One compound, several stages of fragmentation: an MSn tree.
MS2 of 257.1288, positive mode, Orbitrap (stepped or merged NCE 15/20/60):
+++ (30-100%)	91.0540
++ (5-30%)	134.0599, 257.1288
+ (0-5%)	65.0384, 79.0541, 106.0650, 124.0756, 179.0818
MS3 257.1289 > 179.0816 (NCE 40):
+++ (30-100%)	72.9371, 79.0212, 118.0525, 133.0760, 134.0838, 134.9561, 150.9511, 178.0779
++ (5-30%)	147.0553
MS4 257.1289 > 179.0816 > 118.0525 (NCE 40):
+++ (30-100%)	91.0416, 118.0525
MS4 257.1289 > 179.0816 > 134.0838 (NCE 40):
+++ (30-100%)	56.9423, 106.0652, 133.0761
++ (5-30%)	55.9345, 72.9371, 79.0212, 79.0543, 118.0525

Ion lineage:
C15H17N2O2+ -(C6H6)-> C9H11N2O2+ -(C2H5O2)-> C7H6N2+
C15H17N2O2+ -(C6H6)-> C9H11N2O2+ -(CHO2)-> C8H10N2+
1. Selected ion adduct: [M+H]+
2. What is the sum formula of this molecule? C15H16N2O2
3. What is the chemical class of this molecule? Benzene and substituted derivatives / Phenylmethylamines
4. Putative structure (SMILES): c1c(C(=O)NO)ccc(C)c1NCc1ccccc1
5. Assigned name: TH34
